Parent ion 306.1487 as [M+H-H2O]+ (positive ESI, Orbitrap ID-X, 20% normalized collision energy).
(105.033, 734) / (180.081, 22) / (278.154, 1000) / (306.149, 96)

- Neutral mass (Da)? 323.1521
- Formula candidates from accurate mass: C20H21NO3 (-0.5 ppm), C8H21F4N7S (+1.4 ppm), C12H25N3O5S (+1.5 ppm), C13H21N7OS (-2.6 ppm), C15H21F4NO2 (+3.5 ppm); 18 CHNOPSFCl formulas within 5 ppm
- Determine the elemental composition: C20H21NO3
- Key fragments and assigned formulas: 278.154 C19H20NO+; 105.033 C7H5O+
- Diagnostic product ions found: 105.033 = benzoyl
- How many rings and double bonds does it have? 11
- SMILES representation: O=C(OC1(C(=O)Nc2ccccc2)CCCCC1)c1ccccc1
